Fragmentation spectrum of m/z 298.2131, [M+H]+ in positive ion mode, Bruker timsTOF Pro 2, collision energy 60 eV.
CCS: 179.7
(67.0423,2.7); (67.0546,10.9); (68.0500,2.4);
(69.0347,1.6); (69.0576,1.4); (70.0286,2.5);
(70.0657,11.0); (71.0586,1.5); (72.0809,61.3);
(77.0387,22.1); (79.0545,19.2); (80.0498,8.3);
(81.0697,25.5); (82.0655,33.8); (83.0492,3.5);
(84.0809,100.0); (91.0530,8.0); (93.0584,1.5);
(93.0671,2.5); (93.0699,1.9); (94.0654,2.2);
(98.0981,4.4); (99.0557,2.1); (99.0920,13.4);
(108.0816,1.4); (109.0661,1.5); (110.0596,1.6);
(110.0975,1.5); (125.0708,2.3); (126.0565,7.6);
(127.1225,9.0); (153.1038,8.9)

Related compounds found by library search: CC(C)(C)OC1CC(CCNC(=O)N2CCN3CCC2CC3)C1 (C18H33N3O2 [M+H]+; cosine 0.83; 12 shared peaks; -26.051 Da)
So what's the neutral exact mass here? 297.2052
Deduce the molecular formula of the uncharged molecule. C15H27N3O3
Q: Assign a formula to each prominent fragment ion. 84.0809 C5H10N+; 82.0655 C5H8N+; 81.0697 C6H9+; 77.0387 C6H5+; 72.0809 C4H10N+
Note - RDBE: 4
Candidate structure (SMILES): N(CCC1(O)CCOCC1)C(=O)N1CCN2CCC1CC2
Which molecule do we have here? N-[2-(4-hydroxyoxan-4-yl)ethyl]-1,4-diazabicyclo[3.2.2]nonane-4-carboxamide
